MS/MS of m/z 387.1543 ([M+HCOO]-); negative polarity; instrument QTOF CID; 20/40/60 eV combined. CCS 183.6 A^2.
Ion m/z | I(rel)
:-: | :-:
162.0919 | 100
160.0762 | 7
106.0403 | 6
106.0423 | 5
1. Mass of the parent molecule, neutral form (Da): 342.1555
2. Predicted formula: C17H21F3N2O2
3. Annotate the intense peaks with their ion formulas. 162.0919 C10H12NO-, 160.0762 C10H10NO-, 106.0423 C7H6O-
4. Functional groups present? urea, benzene ring, trifluoromethyl
5. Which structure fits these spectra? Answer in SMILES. CC1COc2ccccc2CN1C(=O)NCC1(C(F)(F)F)CCC1
